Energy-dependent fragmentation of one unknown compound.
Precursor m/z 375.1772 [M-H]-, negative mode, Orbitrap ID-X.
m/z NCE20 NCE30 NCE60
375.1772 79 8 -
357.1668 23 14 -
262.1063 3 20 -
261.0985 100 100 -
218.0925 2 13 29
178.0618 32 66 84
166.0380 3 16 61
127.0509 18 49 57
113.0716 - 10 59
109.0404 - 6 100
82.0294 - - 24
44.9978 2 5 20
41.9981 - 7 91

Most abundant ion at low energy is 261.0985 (C12H13N4O3-); at high energy it is 109.0404 (C5H5N2O-).
- Which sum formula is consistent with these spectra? C17H24N6O4
- SMILES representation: O=C(NC(Cc1cncn1C)C(=O)N1CCCC1C(N)=O)C1CCC(=O)N1
